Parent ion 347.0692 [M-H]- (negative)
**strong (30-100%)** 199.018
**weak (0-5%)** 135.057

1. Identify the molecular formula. C16H16N2O5S
2. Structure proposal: NC(=O)c1ccc(S(=O)(=O)NCC(C(=O)O)c2ccccc2)cc1
3. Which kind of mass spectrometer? Bruker timsTOF Pro 2
4. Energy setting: 20 eV
5. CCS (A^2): 171.9
